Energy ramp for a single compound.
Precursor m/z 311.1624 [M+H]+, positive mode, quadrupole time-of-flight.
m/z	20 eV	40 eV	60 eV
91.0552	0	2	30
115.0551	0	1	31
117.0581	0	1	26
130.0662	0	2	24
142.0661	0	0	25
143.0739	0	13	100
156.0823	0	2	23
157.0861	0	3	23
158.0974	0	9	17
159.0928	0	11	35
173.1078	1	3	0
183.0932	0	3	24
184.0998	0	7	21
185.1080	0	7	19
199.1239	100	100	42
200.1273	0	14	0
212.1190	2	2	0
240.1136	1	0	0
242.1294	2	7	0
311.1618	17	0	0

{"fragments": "199.1239 C13H15N2+; 185.1080 C12H13N2+; 184.0998 C12H12N2+; 183.0932 C12H11N2+; 159.0928 C10H11N2+; 156.0823 C11H10N+; 142.0661 C10H8N+; 130.0662 C9H8N+", "formula": "C16H18N6O", "smiles": "Cc1cc(C)n(-c2ccc(C(C)NC(=O)c3c[nH]nn3)cc2)n1"}
